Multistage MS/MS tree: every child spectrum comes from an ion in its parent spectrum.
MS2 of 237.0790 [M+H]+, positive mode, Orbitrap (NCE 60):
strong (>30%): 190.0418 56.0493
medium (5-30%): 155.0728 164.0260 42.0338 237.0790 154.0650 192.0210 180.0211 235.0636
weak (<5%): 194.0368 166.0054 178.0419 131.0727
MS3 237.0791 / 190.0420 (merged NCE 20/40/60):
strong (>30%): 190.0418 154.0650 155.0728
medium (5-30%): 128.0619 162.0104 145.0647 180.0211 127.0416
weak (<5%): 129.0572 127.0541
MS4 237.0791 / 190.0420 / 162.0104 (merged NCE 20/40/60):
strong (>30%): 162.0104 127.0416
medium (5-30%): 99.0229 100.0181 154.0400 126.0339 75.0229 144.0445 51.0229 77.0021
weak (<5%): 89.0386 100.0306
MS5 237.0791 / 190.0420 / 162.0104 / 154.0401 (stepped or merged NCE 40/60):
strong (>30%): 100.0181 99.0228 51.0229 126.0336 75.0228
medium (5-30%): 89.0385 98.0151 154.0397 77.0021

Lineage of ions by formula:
C12H14ClN2O+, minus CH5NO gives C11H9ClN+, minus C2H4 gives C9H5ClN+
Formula	C12H13ClN2O
Smiles	O=C1Nc2cc(Cl)ccc2C12CCNCC2
